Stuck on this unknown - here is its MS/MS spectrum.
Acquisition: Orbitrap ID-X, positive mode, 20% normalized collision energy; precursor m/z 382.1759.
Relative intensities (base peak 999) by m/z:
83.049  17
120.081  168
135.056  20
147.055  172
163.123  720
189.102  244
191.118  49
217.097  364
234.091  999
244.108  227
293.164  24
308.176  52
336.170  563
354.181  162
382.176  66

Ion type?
[M+H]+
PRECURSOR_FORMULA:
C21H24N3O4+
Assign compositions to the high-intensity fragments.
354.181 C20H24N3O3+; 336.170 C20H22N3O2+; 244.108 C13H14N3O2+; 217.097 C12H13N2O2+; 189.102 C11H13N2O+; 163.123 C10H15N2+; 147.055 C8H7N2O+; 120.081 C8H10N+
Fragment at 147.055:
C8H7N2O+
Molecular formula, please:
C21H23N3O4
Compute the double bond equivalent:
12
Substructure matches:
carboxylic acid; lactam; urea; benzene ring
SMILES:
CC(C)C1C(=O)Nc2ccccc2N1C(=O)NC(Cc1ccccc1)C(=O)O
